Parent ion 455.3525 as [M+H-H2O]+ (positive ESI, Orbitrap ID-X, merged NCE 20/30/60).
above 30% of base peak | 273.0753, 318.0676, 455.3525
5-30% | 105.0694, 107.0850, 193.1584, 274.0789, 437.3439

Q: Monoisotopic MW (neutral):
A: 472.3553
Q: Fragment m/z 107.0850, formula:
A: C8H11+
Q: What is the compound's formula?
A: C30H48O4
Q: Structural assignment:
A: CC1(C)CCC2(CO)C(=C3C=CC4C5(C)CCC(O)C(C)(CO)C5CCC4(C)C3(C)CC2O)C1
Q: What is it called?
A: Saikogenin A
Q: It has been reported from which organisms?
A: Bupleurum falcatum
